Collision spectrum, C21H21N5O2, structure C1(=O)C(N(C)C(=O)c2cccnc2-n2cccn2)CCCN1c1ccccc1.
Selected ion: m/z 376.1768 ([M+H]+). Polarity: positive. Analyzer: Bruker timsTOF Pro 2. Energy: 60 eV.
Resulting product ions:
strong (>30%): 172.0514
medium (5-30%): 145.0419 144.0565 117.0458 90.0343
weak (<5%): 116.0505 89.0392 78.0345
Collision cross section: 183.5
